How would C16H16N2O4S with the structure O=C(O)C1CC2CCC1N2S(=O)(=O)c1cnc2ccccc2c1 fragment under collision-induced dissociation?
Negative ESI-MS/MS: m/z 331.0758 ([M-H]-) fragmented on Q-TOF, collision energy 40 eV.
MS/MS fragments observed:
ProductMz: 94.0659 128.0508 142.0663 143.0624 160.0439 169.0767 175.0096 192.0135 207.0237 233.0389 287.0865 331.0753
RA: 29 17 100 33 12 26 32 8 49 60 14 10
ion: [C6H8N-] [C9H6N-] - - [C6H10NO2S-] - [C9H5NOS-] [C9H6NO2S-] [C9H7N2O2S-] [C11H9N2O2S-] [C15H15N2O2S-] [C16H15N2O4S-]
